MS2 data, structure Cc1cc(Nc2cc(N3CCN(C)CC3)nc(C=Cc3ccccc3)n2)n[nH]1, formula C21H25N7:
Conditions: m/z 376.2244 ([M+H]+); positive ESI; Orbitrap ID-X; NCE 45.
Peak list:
376.224 <17>
345.182 <7>
319.167 <100>
293.151 <6>
239.129 <6>
190.109 <34>
149.082 <12>
84.081 <22>
